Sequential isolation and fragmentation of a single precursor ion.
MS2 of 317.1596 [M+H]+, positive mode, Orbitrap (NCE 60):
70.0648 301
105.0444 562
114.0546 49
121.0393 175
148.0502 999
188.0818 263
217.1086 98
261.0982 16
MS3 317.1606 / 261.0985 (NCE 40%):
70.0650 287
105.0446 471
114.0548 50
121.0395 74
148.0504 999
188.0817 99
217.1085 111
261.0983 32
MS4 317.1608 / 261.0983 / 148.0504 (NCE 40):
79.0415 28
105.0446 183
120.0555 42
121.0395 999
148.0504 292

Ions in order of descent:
C16H21N4O3+, minus C4H8 gives C12H13N4O3+, minus C5H7NO2 gives C7H6N3O+
Neutral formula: C16H20N4O3. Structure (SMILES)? CC(C)(C)OC(=O)N1CCCC1c1nc(-c2ccncc2)no1.
